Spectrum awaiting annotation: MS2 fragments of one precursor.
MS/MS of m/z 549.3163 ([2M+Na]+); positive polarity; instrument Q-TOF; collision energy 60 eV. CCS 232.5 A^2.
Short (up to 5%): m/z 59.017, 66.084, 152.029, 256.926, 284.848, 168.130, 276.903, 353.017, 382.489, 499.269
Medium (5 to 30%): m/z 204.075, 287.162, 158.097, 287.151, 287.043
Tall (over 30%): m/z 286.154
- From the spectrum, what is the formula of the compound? C14H21N3O2
- Output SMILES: COc1ncccc1NC(=O)N(C)C(C)C1(C)CC1
- What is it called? 1-(2-methoxypyridin-3-yl)-3-methyl-3-[1-(1-methylcyclopropyl)ethyl]urea
